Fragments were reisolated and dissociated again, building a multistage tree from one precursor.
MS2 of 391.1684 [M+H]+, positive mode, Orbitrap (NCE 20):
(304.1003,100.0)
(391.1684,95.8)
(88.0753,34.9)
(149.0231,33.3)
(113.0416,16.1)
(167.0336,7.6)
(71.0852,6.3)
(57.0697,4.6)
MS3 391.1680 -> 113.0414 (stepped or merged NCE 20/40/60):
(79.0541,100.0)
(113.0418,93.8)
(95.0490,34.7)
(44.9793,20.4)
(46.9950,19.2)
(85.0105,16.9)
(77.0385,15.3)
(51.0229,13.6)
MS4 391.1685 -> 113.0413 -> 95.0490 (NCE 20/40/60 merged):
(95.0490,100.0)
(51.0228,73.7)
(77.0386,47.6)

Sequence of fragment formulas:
C20H27N2O4S+ -(C14H18N2O4)-> C6H9S+
Give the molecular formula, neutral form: C20H26N2O4S. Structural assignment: COc1cccc2cc(C(=O)NCC3(N4CCOCC4)CCSCC3)oc12.
